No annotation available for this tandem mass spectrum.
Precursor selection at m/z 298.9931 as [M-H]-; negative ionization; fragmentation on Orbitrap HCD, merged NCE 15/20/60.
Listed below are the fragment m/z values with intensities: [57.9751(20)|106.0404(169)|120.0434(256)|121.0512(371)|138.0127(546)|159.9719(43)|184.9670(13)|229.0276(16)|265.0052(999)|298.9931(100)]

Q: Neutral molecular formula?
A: C11H10Cl2N4S
Q: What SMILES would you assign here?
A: Cc1cc2n(n1)SC(Nc1cc(Cl)ccc1Cl)N2
